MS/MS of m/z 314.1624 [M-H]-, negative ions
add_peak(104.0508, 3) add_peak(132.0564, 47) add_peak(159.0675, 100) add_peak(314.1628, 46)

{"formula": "C16H21N5O2", "precursor_ion": "C16H20N5O2-", "rdbe": "9", "smiles": "CC1(CNC(=O)Nc2cnn(-c3ccccc3)n2)CCCCO1", "instrument": "Bruker timsTOF Pro 2", "collision_energy": "20/40/60 eV combined", "ccs": "183.8"}
